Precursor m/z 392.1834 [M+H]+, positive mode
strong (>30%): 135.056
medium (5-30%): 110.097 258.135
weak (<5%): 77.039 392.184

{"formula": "C20H21N7O2", "groups": "amide, pyrrolidine, pyrazole", "smiles": "O=C(c1n[nH]c2c1CCC2)N1CC2CCCC2(c2nc(-c3cnccn3)no2)C1", "instrument": "Bruker timsTOF Pro 2", "collision_energy": "40 eV", "ccs": "192.5"}
